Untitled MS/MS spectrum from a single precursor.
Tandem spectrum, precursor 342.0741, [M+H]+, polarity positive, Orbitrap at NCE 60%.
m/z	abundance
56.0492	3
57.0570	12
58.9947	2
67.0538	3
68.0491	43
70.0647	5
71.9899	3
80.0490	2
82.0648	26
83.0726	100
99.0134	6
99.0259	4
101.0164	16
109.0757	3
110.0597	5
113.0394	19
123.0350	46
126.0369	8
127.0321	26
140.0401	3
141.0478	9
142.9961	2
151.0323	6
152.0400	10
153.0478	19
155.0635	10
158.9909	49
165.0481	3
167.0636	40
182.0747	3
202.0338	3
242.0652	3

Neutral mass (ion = [M+H]+): 342.0741 - 1.0073 = 341.0668 Da.
formula_candidates=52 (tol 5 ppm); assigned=C14H16FN3O2S2; error=+0.1 ppm; rdbe=8
Diagnostic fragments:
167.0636 C8H11N2S+, loss of C6H6FNO2S
158.9909 C6H4FO2S+, loss of C8H13N3S
153.0478 C7H9N2S+, loss of C7H8FNO2S
127.0321 C5H7N2S+, loss of C9H10FNO2S
83.0726 C5H9N+, loss of C9H8FN2O2S2
82.0648 C5H8N+, loss of C9H9FN2O2S2
68.0491 C4H6N+, loss of C10H11FN2O2S2
Identified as Cc1nnc(C2CCCN(S(=O)(=O)c3ccc(F)cc3)C2)s1 (molecular formula C14H16FN3O2S2).
Mirror-image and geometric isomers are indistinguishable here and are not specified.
